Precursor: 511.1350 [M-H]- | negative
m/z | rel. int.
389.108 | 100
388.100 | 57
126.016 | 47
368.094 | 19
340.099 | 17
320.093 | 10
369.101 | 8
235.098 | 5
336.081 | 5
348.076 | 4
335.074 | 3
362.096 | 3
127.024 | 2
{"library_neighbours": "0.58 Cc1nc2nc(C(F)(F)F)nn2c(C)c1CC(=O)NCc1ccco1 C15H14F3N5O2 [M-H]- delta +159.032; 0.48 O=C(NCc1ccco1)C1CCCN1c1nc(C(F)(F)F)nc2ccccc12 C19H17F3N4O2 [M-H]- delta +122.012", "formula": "C24H22F2N6O3S", "fragments": "335.074 C21H8FN4-, 126.016 C6H2F2N-", "groups": "ketone; aniline nitrogen; sulfonamide; benzene ring; pyridine; pyrimidine; aryl fluoride", "smiles": "n1cc(-c2cnc(C3CC3)nc2)cc2c(C(=O)c3c(F)ccc(NS(=O)(=O)N(C)CC)c3F)c[nH]c12", "instrument": "Orbitrap ID-X", "collision_energy": "45% (normalized)"}
